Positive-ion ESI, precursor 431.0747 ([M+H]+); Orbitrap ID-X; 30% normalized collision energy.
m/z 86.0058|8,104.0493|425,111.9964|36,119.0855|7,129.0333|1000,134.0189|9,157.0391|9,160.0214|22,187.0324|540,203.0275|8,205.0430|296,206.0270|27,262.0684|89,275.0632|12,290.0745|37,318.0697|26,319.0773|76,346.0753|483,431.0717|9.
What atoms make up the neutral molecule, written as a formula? C21H14N6OS2. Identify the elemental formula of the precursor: C21H15N6OS2+. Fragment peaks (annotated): 346.0753 C18H12N5OS+, 290.0745 C17H12N3S+, 111.9964 C3H2N3S+. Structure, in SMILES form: O=c1c(N=Nc2nccs2)c(-c2ccccc2)[nH]n1-c1nc(-c2ccccc2)cs1. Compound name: BTSA1.
